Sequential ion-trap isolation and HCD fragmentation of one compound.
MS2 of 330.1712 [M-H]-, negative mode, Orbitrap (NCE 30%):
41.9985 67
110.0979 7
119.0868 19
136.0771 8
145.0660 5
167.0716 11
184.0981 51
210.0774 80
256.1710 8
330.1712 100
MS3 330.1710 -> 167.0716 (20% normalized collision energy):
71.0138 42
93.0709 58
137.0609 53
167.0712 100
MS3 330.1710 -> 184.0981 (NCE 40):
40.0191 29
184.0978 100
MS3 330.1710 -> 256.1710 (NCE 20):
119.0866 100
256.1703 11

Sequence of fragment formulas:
C19H24NO4- -(C10H13NO)-> C9H11O3-
C19H24NO4- -(C10H10O)-> C9H14NO3-
C19H24NO4- -(C2H2O3)-> C17H22NO-
What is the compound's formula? C19H25NO4. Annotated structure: CCc1ccccc1CC(=O)NC1CCOC2(C1)CC(C(=O)O)C2.
